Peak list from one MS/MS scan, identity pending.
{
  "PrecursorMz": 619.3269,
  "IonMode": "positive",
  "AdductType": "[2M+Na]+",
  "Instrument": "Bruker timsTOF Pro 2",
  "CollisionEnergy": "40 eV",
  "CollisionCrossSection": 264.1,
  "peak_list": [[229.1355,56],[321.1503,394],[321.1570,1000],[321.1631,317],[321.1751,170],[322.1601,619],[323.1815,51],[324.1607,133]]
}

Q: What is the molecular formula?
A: C18H22N2O2
Q: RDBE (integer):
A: 9
Q: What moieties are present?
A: amide; benzene ring; pyridine
Q: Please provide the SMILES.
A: O=C(c1cc(CC)[nH]c(=O)c1)N(CCCC)c1ccccc1
